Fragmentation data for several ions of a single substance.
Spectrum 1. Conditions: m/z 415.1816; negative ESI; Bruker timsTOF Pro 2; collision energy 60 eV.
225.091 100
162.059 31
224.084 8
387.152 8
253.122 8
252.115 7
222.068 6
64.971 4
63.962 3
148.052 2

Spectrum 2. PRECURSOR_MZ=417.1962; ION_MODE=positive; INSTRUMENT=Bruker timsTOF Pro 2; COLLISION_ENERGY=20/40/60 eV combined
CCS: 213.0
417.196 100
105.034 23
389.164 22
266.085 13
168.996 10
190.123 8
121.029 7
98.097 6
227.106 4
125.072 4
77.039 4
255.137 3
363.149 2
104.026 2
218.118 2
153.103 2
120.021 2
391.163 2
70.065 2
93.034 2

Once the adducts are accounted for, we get 416.1889 from 415.1816 as [M-H]-, 416.1889 from 417.1962 as [M+H]+.
1. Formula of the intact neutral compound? C21H28N4O3S
2. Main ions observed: from the [M+H]+ precursor, 389.164 C19H25N4O3S+; 266.085 C13H16NO3S+; 168.996 C7H5O3S+; 105.034 C7H5O+; 98.097 C6H12N+
3. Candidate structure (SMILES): S(=O)(=O)(c1cccc(C(=O)Nc2cc(C3CCC3)nn2C)c1)N1CCCCCC1
